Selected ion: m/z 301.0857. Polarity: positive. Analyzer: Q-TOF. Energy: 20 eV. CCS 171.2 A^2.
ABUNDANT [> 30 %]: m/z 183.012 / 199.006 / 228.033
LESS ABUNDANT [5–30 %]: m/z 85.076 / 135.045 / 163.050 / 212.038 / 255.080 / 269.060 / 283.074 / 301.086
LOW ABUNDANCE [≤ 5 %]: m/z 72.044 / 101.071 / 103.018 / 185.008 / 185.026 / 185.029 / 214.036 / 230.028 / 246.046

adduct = [M+H]+
formula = C12H16N2O5S
smiles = CCNC(=O)CNS(=O)(=O)c1ccc(C(=O)OC)cc1
name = methyl 4-{[(ethylcarbamoyl)methyl]sulfamoyl}benzoate
